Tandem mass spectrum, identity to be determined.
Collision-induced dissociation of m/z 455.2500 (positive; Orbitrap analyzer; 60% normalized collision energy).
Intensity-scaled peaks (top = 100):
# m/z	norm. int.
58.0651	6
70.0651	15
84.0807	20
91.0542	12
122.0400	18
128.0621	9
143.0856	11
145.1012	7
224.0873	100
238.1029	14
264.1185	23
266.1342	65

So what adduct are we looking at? [M+H]+. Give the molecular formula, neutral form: C30H31FN2O. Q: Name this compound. Siramesine. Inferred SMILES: Fc1ccc(-n2cc(CCCCN3CCC4(CC3)OCc3ccccc34)c3ccccc32)cc1.
